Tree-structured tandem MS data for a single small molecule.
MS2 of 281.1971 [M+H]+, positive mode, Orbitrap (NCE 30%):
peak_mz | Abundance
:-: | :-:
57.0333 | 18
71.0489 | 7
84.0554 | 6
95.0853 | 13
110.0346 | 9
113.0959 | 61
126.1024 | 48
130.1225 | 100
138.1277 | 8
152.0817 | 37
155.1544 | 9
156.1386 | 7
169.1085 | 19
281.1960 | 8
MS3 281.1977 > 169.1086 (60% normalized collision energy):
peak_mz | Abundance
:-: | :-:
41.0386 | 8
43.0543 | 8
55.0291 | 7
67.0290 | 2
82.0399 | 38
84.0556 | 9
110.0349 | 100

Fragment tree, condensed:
C14H25N4O2+ -(C7H12O)-> C7H13N4O+
Q: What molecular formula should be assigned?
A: C14H24N4O2
Q: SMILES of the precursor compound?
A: CC(NC(=O)Nc1ccn(C(C)C)n1)C1CCCCO1
